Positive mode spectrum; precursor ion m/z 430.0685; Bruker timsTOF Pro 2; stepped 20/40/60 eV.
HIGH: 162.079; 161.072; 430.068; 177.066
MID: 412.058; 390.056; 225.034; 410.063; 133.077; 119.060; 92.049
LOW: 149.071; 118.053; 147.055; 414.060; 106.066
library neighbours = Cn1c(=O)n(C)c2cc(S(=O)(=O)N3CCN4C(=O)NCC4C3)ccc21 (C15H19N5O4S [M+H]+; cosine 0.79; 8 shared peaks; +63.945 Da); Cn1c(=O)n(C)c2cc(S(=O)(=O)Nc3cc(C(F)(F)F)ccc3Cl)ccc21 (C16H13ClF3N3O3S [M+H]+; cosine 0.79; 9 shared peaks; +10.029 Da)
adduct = [M+H]+
formula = C17H14F3N3O5S
fragments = 412.058 C17H13F3N3O4S+; 410.063 C17H14F2N3O5S+; 390.056 C17H13FN3O5S+; 162.079 C9H10N2O+; 149.071 C8H9N2O+; 119.060 C7H7N2+; 118.053 C7H6N2+; 92.049 C6H6N+
rdbe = 11
groups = carboxylic acid; aniline nitrogen; sulfonamide; benzene ring; imidazole; trifluoromethyl
smiles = Cn1c(=O)n(C)c2cc(S(=O)(=O)Nc3ccc(C(=O)O)c(C(F)(F)F)c3)ccc21
